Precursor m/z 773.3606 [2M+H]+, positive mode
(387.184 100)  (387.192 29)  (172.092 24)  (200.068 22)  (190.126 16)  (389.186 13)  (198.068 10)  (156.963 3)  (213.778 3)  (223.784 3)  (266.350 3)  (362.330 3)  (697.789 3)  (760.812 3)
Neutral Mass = 386.1776
Formula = C20H26N4O2S
Fragments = 198.068 C8H12N3OS+, 172.092 C7H14N3S+
Smiles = CCC(CC)c1nnc(NC(=O)N2CCOC3(CCc4ccccc43)C2)s1
Instrument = Bruker timsTOF Pro 2
Collision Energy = 60 eV
Ccs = 266.1
